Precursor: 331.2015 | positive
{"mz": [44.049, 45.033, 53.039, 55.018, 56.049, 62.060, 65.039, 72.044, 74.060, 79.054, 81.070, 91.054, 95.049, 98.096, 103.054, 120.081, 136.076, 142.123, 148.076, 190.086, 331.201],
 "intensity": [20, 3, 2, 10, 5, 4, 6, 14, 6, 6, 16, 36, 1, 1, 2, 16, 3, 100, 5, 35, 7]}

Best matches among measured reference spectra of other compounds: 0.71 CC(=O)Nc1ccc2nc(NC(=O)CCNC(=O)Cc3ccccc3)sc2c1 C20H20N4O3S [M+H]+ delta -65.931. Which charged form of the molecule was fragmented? [M+H]+. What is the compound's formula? C19H26N2O3. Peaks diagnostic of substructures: 91.054 = benzyl/tropylium. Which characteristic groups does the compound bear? amide, benzene ring, morpholine. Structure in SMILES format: O=C(Cc1ccccc1)NCCC(=O)N1CCOC2CCCCC21. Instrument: Orbitrap ID-X, MSn scans merged into one pseudo-MS2. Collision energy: merged NCE 15/20/40/60.
